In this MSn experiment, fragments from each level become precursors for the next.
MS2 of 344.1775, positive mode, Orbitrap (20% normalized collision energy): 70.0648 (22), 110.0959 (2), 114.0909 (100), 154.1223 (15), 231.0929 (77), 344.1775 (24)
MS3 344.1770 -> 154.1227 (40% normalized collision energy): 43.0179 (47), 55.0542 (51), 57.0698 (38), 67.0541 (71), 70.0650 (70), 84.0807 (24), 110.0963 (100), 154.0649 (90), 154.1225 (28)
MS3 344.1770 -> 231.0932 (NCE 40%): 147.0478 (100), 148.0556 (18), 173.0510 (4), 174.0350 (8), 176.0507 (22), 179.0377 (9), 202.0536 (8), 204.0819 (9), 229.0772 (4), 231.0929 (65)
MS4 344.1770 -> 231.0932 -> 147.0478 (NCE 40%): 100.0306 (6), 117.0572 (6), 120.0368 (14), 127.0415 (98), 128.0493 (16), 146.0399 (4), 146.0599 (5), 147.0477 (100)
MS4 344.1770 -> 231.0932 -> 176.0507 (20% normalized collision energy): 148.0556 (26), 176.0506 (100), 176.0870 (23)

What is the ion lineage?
C19H23FN3O2+ -(C10H7FN2O)-> C9H16NO+
C19H23FN3O2+ -(C6H11NO)-> C13H12FN2O+ -(C4H6NO)-> C9H6FN+
C19H23FN3O2+ -(C6H11NO)-> C13H12FN2O+ -(C3H5N)-> C10H7FNO+
How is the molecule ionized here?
[M+H]+
What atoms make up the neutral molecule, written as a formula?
C19H22FN3O2
Translate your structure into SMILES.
O=C(NCC1CCN1C1CCOCC1)c1cc(F)c2ncccc2c1
